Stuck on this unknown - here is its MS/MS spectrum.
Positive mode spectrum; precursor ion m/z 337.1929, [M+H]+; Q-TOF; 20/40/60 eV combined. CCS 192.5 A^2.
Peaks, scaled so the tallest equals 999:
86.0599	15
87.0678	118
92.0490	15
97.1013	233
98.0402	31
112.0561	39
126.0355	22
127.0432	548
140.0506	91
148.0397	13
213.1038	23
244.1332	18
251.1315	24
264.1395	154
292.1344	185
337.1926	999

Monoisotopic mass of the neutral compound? 336.1849
Can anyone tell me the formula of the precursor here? C18H26FN2O3+
Assign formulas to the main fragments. 292.1344 C16H19FNO3+, 127.0432 C6H6FNO+, 97.1013 C7H13+
What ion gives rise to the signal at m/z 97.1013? C7H13+
What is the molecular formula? C18H25FN2O3
Total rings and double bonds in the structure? 7
Functional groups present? amide; benzene ring; aryl fluoride
Write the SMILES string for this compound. CC1CCCC(C(=O)Nc2ccc(OCC(=O)N(C)C)cc2F)C1
